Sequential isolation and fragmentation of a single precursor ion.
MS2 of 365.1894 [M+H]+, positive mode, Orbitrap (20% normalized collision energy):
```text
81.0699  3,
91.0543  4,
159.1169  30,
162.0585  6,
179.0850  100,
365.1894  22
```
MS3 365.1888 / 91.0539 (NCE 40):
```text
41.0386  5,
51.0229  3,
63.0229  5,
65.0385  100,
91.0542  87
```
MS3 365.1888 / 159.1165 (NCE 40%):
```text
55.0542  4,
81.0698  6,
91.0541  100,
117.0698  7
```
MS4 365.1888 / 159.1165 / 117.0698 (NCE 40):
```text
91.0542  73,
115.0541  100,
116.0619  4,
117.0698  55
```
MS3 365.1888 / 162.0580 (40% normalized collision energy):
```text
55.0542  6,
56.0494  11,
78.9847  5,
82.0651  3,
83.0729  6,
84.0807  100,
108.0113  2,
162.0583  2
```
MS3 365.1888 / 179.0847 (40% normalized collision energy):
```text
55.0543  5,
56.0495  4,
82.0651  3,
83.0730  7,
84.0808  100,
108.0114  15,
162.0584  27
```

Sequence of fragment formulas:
C19H29N2O3S+, minus C12H22N2O3S gives C7H7+
C19H29N2O3S+, minus C7H14N2O3S gives C12H15+, minus C3H6 gives C9H9+
C19H29N2O3S+, minus C13H17NO gives C6H12NO2S+
C19H29N2O3S+, minus C13H14O gives C6H15N2O2S+
- Predicted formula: C19H28N2O3S
- Predicted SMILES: CS(=O)(=O)N1CCCC1CNC(=O)C1CCC(c2ccccc2)CC1
